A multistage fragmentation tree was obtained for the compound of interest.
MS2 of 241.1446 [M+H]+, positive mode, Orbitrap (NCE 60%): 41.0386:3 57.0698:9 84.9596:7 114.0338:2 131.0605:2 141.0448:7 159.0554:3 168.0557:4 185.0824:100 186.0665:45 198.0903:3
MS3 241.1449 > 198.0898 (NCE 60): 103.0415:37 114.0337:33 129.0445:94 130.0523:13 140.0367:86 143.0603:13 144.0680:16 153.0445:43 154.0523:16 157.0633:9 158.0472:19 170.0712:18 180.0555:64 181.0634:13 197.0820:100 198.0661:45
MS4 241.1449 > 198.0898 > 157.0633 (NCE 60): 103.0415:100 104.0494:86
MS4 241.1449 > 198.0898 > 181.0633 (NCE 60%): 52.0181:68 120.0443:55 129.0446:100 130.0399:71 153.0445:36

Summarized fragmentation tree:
C14H17N4+ -(C3H7)-> C11H10N4+ -(C2H3N)-> C9H7N3+
C14H17N4+ -(C3H7)-> C11H10N4+ -(H3N)-> C11H7N3+
Write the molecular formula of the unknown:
C14H16N4
Best-matching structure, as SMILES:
CC(C)Cn1cnc2c(N)nc3ccccc3c21
Which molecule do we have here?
Imiquimod
